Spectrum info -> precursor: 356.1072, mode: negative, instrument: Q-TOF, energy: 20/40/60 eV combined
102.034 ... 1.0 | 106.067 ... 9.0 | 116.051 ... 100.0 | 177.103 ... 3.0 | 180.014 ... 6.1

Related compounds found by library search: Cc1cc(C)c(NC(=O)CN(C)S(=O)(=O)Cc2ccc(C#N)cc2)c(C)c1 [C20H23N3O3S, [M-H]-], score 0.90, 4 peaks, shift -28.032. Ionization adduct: [M-H]-. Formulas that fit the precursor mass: C18H19N3O3S (-0.7 ppm), C19H20NO4P (+4.1 ppm), C11H21F5NO4P (+4.6 ppm), C15H21Cl2N5O (+6.1 ppm), C14H25Cl2NO5 (+9.8 ppm); 87 CHNOPSFCl formulas within 10 ppm. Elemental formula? C18H19N3O3S. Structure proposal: Cc1ccccc1NC(=O)CN(C)S(=O)(=O)Cc1ccc(C#N)cc1. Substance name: 2-[N-methyl(4-cyanophenyl)methanesulfonamido]-N-(2-methylphenyl)acetamide.
